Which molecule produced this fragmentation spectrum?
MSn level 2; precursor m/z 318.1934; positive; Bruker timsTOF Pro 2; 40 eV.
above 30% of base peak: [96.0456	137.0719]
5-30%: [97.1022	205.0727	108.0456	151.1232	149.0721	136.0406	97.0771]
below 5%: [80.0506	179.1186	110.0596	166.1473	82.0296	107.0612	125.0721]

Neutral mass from [M+H]+: 318.1934 - 1.0073 = 317.1861 Da.
Exam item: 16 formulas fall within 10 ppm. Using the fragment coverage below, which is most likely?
C13H24FN5O3 -0.6 ppm, 86%
C14H28N3O3P -2.2 ppm, 85%
C16H23N5O2 +3.0 ppm, 100%
C13H27N5O2S -7.6 ppm, 86%
Highest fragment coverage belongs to C16H23N5O2, which deviates by +3.0 ppm and has RDBE 8.
My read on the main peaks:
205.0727 C9H9N4O2+, loss of C7H15N
110.0596 C6H8NO+, loss of C10H16N4O
97.1022 C7H13+, loss of C9H11N5O2
96.0456 C5H6NO+, loss of C11H18N4O
80.0506 C5H6N+, loss of C11H18N4O2
Assigned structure Cc1cc(Cn2nnc(C(=O)N3C(C)CCC3(C)C)c2C)on1; molecular formula C16H23N5O2.
